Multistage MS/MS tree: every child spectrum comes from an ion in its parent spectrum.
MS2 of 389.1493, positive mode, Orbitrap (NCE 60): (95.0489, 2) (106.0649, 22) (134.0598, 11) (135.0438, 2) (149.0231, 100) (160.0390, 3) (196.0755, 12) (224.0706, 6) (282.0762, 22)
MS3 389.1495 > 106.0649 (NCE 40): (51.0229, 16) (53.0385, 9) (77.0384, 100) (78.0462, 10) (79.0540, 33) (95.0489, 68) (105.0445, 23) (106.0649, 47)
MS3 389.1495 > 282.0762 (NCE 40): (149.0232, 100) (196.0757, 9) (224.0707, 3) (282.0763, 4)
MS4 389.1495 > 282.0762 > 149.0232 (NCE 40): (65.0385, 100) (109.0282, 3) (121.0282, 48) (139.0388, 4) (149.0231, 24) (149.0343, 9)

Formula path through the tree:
C23H21N2O4+ -(C16H13NO4)-> C7H8N+
C23H21N2O4+ -(C7H9N)-> C16H12NO4+ -(C8H7NO)-> C8H5O3+
Question: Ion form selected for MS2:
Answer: [M+H]+
Question: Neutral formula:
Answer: C23H20N2O4
Question: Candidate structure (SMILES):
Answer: Cc1ccc(C(=O)N(C)c2ccccc2)cc1NC(=O)c1ccc2c(c1)OCO2
